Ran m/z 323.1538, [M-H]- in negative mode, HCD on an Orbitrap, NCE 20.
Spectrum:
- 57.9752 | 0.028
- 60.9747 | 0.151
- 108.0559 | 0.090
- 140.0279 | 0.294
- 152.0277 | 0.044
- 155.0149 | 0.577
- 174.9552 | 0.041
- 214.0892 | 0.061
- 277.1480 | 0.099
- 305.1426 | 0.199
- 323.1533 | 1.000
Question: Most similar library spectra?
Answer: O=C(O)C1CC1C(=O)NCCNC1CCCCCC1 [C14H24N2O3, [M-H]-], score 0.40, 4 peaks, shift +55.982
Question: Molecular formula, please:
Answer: C15H24N4O2S
Question: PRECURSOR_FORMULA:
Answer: C15H23N4O2S-
Question: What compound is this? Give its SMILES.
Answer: CC1CCCC(NC(=O)C[S+]([O-])c2n[nH]c(C3CC3)n2)C1C
